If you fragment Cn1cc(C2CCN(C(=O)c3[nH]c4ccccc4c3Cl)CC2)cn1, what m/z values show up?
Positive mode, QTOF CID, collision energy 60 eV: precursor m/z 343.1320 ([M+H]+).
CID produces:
>30%: 150.0112 [C8H5ClN+]; 123.0001; 178.0062 [C9H5ClNO+]
5-30%: 95.0610 [C5H7N2+]; 84.0818 [C5H10N+]
<5%: 166.1342 [C9H16N3+]; 107.0609 [C6H7N2+]; 83.0611 [C4H7N2+]
